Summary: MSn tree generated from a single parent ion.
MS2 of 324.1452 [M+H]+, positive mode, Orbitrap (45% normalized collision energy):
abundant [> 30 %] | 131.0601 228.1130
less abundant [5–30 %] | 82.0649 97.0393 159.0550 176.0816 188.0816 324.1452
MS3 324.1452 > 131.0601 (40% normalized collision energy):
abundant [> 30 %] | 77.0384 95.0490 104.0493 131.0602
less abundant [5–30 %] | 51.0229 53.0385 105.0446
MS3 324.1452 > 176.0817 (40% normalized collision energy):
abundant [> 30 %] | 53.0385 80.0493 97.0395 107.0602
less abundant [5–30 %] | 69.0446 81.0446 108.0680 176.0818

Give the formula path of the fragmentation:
C17H18N5O2+ -(C9H11N3O2)-> C8H7N2+
C17H18N5O2+ -(C8H8N2O)-> C9H10N3O+
- Give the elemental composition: C17H17N5O2
- Report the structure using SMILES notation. O=C(Cn1cnc2ccccc21)N1CCC(Oc2cnccn2)C1
